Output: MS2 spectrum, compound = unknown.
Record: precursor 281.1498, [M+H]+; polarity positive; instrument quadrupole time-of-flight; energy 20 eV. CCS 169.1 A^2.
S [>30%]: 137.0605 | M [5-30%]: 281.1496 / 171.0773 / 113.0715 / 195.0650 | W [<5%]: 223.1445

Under [M+H]+, neutral M equals 281.1498 - 1.0073 = 280.1425 Da.
Mass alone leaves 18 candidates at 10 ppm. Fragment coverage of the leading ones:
C14H20N2O4 +0.8 ppm, 100%
C12H22F2N2OS +1.5 ppm, 13%
C9H21ClN6O2 +3.8 ppm, 21%
C8H21N6O3P +4.5 ppm, 21%
C12H17FN6O -8.1 ppm, 87%
Final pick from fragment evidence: C14H20N2O4, at +0.8 ppm, RDBE 6.
Assign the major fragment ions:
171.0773 C7H11N2O3+, loss of C7H10O
137.0605 C8H9O2+, loss of C6H12N2O2
113.0715 C5H9N2O+, loss of C9H12O3
Putative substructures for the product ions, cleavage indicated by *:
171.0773 *C(=O)N1CCN(C(=O)CO)CC1
137.0605 *C(=O)c1cc(C)c(CC)o1
Solution: 1-[4-(5-ethyl-4-methylfuran-2-carbonyl)piperazin-1-yl]-2-hydroxyethan-1-one (C14H20N2O4), SMILES CCc1oc(C(=O)N2CCN(C(=O)CO)CC2)cc1C.
